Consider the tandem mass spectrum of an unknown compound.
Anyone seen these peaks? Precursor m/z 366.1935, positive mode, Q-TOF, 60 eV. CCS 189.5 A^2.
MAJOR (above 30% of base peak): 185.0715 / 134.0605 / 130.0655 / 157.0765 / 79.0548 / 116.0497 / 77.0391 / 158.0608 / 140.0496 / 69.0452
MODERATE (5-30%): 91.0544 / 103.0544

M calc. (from [M+H]+): 366.1935 - 1.0073 = 365.1862 Da
Of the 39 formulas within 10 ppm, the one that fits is C20H23N5O2 (+2.9 ppm, RDBE 12).
Can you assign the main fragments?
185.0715 C11H9N2O+, loss of C9H15N3O
157.0765 C10H9N2+, loss of C10H15N3O2
134.0605 C8H8NO+, loss of C12H16N4O
130.0655 C9H8N+, loss of C11H16N4O2
79.0548 C6H7+, loss of C14H17N5O2
Suggested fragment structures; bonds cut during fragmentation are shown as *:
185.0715 *C(=O)c1ccccc1Cn1cccn1
157.0765 *c1ccccc1Cn1cccn1
134.0605 *Cc1ccccc1C(=O)N*
79.0548 *c1ccccc1*
These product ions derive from O=C(NC1CC(Cn2cccn2)CC1O)c1ccccc1Cn1cccn1, molecular formula C20H23N5O2.
